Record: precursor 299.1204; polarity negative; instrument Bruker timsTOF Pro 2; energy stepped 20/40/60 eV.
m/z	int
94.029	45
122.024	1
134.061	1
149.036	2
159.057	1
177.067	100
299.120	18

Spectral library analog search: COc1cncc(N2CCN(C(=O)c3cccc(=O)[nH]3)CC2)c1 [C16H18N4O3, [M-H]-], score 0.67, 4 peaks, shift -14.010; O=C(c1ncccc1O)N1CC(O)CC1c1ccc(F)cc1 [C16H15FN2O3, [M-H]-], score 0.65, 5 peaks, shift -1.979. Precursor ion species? [M-H]-. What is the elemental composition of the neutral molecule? C17H17FN2O2. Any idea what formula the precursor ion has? C17H16FN2O2-. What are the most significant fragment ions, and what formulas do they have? 177.067 C9H9N2O2-; 94.029 C5H4NO-. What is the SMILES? O=C(c1cccnc1O)N(CCc1cccc(F)c1)C1CC1.
